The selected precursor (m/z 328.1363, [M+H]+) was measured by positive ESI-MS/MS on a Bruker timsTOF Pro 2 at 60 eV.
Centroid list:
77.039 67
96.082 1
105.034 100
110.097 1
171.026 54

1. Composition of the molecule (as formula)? C16H19F2NO4
2. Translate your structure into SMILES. CC1CCC(C(=O)O)C(C)N1Cc1cccc2c1OC(F)(F)O2
